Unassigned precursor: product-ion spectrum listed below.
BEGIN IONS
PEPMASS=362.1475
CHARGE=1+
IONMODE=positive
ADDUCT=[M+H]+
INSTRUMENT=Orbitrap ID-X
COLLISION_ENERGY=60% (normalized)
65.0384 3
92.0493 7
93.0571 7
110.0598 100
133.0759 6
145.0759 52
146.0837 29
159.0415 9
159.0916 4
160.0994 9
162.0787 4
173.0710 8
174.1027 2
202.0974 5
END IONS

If [M+H]+ is correct, the neutral compound is 362.1475 - 1.0073 = 361.1402 Da.
Formula: C19H18F3N3O, +0.1 ppm, RDBE 11 (one of 41 candidates at 5 ppm).
Formulas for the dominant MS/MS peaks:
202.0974 C11H12N3O+, loss of C8H7F3
173.0710 C10H9N2O+, loss of C9H10F3N
159.0415 C8H6F3+, loss of C11H13N3O
146.0837 C9H10N2+, loss of C10H9F3NO
145.0759 C9H9N2+, loss of C10H10F3NO
133.0759 C8H9N2+, loss of C11H10F3NO
Explained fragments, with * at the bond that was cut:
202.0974 *N(C)C(=O)c1c(C)nc2cc(C)ccn12
173.0710 *C(=O)c1c(C)nc2cc(C)ccn12
159.0415 *Cc1cccc(C(F)(F)F)c1
146.0837 *c1c(C)nc2cc(C)ccn12
Taken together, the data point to N,2,7-trimethyl-N-[3-(trifluoromethyl)benzyl]imidazo[1,2-a]pyridine-3-carboxamide (C19H18F3N3O; Cc1ccn2c(C(=O)N(C)Cc3cccc(C(F)(F)F)c3)c(C)nc2c1).
